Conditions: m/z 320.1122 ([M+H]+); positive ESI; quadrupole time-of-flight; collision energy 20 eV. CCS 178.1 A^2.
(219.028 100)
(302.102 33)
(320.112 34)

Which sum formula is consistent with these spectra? C17H18FNO2S. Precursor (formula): C17H19FNO2S+. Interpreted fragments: 302.102 C17H17FNOS+, 219.028 C12H8FOS+. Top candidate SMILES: Cc1sc(C(=O)N2CCC(C)(O)C2)cc1-c1ccc(F)cc1.
